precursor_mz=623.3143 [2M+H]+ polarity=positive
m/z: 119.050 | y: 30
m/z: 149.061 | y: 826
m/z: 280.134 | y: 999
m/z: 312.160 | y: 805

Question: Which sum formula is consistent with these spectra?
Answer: C19H21NO3
Question: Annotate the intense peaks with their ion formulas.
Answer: 312.160 C19H22NO3+, 280.134 C18H18NO2+, 149.061 C9H9O2+, 119.050 C8H7O+
Question: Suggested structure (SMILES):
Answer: COCc1ccccc1C(=O)N1CCc2cccc(OC)c2C1
Question: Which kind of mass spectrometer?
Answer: Bruker timsTOF Pro 2
Question: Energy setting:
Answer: 40 eV
Question: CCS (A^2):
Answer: 246.9
